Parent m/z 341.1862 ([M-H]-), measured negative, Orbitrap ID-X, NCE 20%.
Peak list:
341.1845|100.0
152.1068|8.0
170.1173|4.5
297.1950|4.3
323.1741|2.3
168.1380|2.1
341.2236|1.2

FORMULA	C20H26N2O3
SMILES	O=C(O)CC1(CNC(=O)CCc2c[nH]c3ccccc23)CCCCC1
